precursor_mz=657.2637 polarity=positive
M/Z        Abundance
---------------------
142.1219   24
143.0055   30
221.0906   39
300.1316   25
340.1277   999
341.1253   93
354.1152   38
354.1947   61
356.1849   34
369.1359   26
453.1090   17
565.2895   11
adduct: [2M+Na]+
formula: C16H19N3O4
precursor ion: C32H38N6NaO8+
rdbe: 9
smiles: COc1ccccc1NC(=O)Cc1noc(C2CCOCC2)n1
name: N-(2-methoxyphenyl)-2-[5-(oxan-4-yl)-1,2,4-oxadiazol-3-yl]acetamide
instrument: Bruker timsTOF Pro 2
collision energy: 60 eV
ccs: 245.2
